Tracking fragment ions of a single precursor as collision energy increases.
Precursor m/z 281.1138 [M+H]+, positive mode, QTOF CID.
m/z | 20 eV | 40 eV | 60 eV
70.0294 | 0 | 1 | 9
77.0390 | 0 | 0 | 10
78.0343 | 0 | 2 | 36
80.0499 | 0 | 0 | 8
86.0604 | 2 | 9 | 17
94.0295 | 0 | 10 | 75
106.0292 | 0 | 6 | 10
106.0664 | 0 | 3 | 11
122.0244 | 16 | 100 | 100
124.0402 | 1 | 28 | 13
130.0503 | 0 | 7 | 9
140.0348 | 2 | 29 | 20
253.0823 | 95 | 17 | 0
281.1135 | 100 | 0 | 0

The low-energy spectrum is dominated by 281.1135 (C13H17N2O5+), the high-energy spectrum by 122.0244 (C6H4NO2+).
Q: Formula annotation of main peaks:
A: 253.0823 C11H13N2O5+, 140.0348 C6H6NO3+, 124.0402 C6H6NO2+, 122.0244 C6H4NO2+, 106.0664 C7H8N+, 106.0292 C6H4NO+, 94.0295 C5H4NO+, 86.0604 C4H8NO+
Q: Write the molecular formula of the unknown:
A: C13H16N2O5
Q: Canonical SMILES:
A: CCOc1ccc(C(=O)N2CCOCC2C(=O)O)cn1
